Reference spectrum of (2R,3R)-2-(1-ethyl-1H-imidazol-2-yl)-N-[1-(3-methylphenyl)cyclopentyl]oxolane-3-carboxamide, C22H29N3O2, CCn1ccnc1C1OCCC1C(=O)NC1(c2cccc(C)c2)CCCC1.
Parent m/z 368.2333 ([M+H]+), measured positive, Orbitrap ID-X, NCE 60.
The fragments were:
67.0539 : 12; 69.0332 : 8; 97.0757 : 3; 105.0695 : 100; 121.0756 : 4; 125.0707 : 8; 136.0992 : 2; 137.1070 : 8; 141.0655 : 3; 147.0915 : 2; 149.1071 : 6; 159.1165 : 6; 167.1176 : 17; 175.0865 : 2; 186.0659 : 4; 193.0969 : 21
